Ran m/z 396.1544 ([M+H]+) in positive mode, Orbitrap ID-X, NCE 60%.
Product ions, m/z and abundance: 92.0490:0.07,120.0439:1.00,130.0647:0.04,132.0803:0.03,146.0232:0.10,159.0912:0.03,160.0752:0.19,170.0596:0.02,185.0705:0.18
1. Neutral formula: C21H21N3O5
2. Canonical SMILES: COC(=O)c1ccccc1NC(=O)NC(Cc1c[nH]c2ccccc12)C(=O)OC
